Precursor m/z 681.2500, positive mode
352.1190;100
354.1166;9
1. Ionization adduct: [2M+Na]+
2. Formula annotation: C15H23NO5S
3. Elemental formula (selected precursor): C30H46N2NaO10S2+
4. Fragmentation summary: 352.1190 C15H23NNaO5S+
5. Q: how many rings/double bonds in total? 5
6. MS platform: Bruker timsTOF Pro 2
7. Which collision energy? 40 eV
8. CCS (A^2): 262.3
